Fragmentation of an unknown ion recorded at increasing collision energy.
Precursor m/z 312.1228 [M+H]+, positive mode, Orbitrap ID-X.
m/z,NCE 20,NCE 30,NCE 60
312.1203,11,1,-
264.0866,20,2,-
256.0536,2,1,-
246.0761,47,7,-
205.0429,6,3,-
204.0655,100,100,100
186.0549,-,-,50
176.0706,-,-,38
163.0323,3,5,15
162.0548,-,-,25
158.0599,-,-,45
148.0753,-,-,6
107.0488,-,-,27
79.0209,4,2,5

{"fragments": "246.0761 C13H12NO4+; 204.0655 C11H10NO3+; 186.0549 C11H8NO2+; 176.0706 C10H10NO2+; 162.0548 C9H8NO2+; 158.0599 C10H8NO+; 107.0488 C7H7O+", "formula": "C18H17NO4", "smiles": "CC(=O)Oc1ccc(N2C(=O)C3C4C=CC(C4)C3C2=O)c(C)c1"}
